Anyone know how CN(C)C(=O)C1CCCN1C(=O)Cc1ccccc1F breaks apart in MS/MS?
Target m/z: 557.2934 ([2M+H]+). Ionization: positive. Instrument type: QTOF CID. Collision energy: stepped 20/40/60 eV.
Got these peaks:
70.066 10
185.106 3
188.106 5
206.098 71
234.092 100
CCS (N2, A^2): 224.6
